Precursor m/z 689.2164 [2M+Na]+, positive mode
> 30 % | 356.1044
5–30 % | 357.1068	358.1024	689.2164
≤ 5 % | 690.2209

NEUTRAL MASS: 333.1147
FORMULA: C16H19N3O3S
PRECURSOR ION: C32H38N6NaO6S2+
INSTRUMENT: Bruker timsTOF Pro 2
COLLISION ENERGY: 20 eV
CCS: 237.3
